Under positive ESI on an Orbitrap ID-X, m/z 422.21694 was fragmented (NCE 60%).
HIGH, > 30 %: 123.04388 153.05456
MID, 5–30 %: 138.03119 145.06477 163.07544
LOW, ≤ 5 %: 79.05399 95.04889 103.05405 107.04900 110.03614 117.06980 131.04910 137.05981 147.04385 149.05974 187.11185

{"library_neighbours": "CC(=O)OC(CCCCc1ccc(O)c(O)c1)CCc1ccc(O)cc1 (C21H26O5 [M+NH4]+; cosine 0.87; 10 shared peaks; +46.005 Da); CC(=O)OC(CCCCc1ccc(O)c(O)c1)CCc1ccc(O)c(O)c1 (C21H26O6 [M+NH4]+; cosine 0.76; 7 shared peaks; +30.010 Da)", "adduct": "[M+NH4]+", "neutral_mass": "404.1835", "formula": "C22H28O7", "precursor_ion": "C22H32NO7+", "smiles": "COc1cc(CCC(CCCCc2ccc(O)c(O)c2)OC(C)=O)cc(O)c1O"}
